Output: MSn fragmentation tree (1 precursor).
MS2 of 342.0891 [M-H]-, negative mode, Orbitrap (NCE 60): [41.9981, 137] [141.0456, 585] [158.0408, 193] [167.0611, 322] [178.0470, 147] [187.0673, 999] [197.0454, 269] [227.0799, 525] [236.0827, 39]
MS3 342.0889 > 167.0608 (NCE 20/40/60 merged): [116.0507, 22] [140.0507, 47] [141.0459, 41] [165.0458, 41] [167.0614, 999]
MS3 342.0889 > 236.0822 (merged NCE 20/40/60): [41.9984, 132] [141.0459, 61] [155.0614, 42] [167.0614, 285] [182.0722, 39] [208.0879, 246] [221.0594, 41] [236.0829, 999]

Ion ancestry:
C15H15F3N3OS- -(C4H8F3NOS)-> C11H7N2-
1. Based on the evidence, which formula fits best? C15H16F3N3OS
2. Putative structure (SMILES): O=C(NCCc1c(C(F)(F)F)[nH]c2ccccc12)C1CSCN1
